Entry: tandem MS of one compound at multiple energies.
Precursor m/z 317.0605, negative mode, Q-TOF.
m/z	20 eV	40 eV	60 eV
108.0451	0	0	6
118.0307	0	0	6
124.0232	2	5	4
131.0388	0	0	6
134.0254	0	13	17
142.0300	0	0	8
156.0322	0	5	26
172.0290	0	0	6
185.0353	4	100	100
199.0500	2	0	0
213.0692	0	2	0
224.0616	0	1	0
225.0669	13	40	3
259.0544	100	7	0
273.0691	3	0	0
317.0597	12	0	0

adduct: [M-H]-
formula: C15H14N2O4S
name: 2-[3-(2-cyclopropyl-1,3-thiazole-4-amido)phenoxy]acetic acid
smiles: O=C(O)COc1cccc(NC(=O)c2csc(C3CC3)n2)c1
